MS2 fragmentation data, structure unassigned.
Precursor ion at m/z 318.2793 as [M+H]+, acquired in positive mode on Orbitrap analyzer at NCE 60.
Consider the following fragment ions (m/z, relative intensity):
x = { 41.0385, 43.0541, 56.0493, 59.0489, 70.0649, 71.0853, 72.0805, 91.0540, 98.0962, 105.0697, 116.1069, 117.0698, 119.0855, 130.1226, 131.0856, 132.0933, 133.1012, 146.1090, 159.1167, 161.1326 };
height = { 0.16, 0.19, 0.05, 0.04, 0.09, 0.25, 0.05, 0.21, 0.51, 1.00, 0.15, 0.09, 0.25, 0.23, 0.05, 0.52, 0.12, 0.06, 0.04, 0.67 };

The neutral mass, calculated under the [M+H]+ assumption, is 318.2793 - 1.0073 = 317.2720 Da.
For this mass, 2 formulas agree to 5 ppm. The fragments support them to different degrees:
C21H35NO +0.5 ppm, 100%
C18H36FNO2 -3.1 ppm, 36%
Given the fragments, C21H35NO is the most plausible formula (+0.5 ppm; RDBE 5).
Top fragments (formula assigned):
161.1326 C12H17+, loss of C9H19NO
132.0933 C10H12+, loss of C11H24NO
130.1226 C7H16NO+, loss of C14H20
119.0855 C9H11+, loss of C12H25NO
98.0962 C6H12N+, loss of C15H24O
91.0540 C7H7+, loss of C14H29NO; benzyl/tropylium
71.0853 C5H11+, loss of C16H25NO
43.0541 C3H7+, loss of C18H29NO
41.0385 C3H5+, loss of C18H31NO
Substructures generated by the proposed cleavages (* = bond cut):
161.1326 *Cc1ccc(C(C)(C)CC)cc1
130.1226 *CN1CC(C)OC(C)C1
91.0540 *Cc1ccc(*)cc1
71.0853 *C(C)(C)CC
Final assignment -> Amorolfine, C21H35NO, CCC(C)(C)c1ccc(CC(C)CN2CC(C)OC(C)C2)cc1
Assigned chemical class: Phenylpropanes
